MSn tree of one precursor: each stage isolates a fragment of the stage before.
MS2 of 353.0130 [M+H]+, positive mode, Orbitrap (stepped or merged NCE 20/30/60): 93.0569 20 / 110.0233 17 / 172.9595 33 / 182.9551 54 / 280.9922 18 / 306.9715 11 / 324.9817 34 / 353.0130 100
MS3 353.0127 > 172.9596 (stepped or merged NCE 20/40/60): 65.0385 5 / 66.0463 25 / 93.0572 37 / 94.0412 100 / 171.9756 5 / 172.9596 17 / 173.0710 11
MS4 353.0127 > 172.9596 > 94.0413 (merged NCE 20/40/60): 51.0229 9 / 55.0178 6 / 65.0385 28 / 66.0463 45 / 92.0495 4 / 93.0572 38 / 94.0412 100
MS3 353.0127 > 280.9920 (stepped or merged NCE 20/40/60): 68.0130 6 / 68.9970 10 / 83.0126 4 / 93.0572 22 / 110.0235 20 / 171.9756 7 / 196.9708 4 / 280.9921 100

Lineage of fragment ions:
C14H14BrN2O4+ -(C3H4O2)-> C11H10BrN2O2+
FORMULA	C14H13BrN2O4
SMILES	CCOC(=O)c1nn(-c2cccc(Br)c2)c(=O)cc1OC
